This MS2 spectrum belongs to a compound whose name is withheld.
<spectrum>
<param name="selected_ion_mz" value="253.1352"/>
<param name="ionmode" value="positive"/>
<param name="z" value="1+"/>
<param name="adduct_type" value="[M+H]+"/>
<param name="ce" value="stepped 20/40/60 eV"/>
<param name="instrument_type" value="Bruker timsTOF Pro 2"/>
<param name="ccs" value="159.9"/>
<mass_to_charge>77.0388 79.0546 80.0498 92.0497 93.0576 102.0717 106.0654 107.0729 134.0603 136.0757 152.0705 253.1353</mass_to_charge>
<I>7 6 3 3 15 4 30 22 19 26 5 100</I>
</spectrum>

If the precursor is [M+H]+, then M = 253.1352 - 1.0073 = 252.1279 Da.
Filtering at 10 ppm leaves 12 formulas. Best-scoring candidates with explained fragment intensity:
C6H17FN8S -0.7 ppm, 93%
C13H17FN2O2 +2.1 ppm, 100%
C16H16N2O +6.6 ppm, 93%
Under C13H17FN2O2, m/z 102.0717 reads as C5H9FN+; under C16H16N2O it has no valid formula.
Given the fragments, C13H17FN2O2 is the most plausible formula (+2.1 ppm; RDBE 6).
Working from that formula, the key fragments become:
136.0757 C8H10NO+, loss of C5H8FNO
134.0603 C8H8NO+, loss of C5H10FNO
107.0729 C7H9N+, loss of C6H9FNO2
106.0654 C7H8N+, loss of C6H10FNO2
102.0717 C5H9FN+, loss of C8H9NO2
93.0576 C6H7N+, loss of C7H11FNO2
80.0498 C5H6N+, loss of C8H12FNO2
77.0388 C6H5+, loss of C7H13FN2O2
For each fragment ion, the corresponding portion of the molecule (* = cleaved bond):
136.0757 *C(=O)c1cncc(CC)c1
134.0603 *C(=O)c1cncc(CC)c1
107.0729 *c1cncc(CC)c1
106.0654 *c1cncc(CC)c1
Best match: CCc1cncc(C(=O)N2CC(F)CC2CO)c1 [C13H17FN2O2]
